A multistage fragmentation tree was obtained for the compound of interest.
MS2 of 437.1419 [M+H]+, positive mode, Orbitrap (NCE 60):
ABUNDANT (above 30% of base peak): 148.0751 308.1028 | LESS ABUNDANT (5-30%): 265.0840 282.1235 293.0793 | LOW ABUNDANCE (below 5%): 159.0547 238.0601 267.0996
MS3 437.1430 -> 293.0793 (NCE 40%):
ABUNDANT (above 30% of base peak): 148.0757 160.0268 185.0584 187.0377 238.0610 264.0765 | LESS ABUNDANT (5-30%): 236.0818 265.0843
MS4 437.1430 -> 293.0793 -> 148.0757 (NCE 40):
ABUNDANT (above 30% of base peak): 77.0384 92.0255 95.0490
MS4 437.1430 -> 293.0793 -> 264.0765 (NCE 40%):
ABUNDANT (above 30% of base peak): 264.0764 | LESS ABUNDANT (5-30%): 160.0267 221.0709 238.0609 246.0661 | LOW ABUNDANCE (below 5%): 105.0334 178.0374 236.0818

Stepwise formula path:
C23H19F2N4O3+ -(C7H8F2N)-> C16H11N3O3+ -(CHO)-> C15H10N3O2+
Formula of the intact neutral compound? C23H18F2N4O3. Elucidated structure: c1cc(F)cc(NC(=O)Nc2ccc3nc(C)n(-c4ccc(OC)cc4)c(=O)c3c2)c1F.
